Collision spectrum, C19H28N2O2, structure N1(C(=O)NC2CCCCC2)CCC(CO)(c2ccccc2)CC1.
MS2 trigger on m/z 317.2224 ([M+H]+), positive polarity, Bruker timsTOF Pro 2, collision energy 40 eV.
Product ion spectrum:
70.067 3 C4H8N+
82.066 18 C5H8N+
83.073 10 C5H9N+
83.086 4 C6H11+
91.055 20 C7H7+
96.081 2 C6H10N+
105.071 17 C8H9+
115.055 6 C9H7+
117.068 19
129.071 17 C10H9+
130.066 8
131.086 7 C10H11+
132.082 62 C9H10N+
143.086 5 C11H11+
145.102 47 C11H13+
157.102 4 C12H13+
174.128 100 C12H16N+
192.139 23 C12H18NO+
CCS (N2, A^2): 182.4
